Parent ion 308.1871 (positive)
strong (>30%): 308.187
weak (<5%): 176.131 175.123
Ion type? [M+H]+. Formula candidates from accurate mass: C18H21N5 (+0.4 ppm), C14H26FNO5 (+1.0 ppm), C15H22FN5O (-3.3 ppm); 7 CHNOPSFCl formulas within 5 ppm. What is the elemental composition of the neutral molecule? C18H21N5. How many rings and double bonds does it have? 11. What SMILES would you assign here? c1cc(C)c(C#N)nc1NCc1cc(C)nc(N2CCCC2)c1. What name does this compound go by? 3-methyl-6-({[2-methyl-6-(pyrrolidin-1-yl)pyridin-4-yl]methyl}amino)pyridine-2-carbonitrile. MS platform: Orbitrap ID-X. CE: NCE 20.
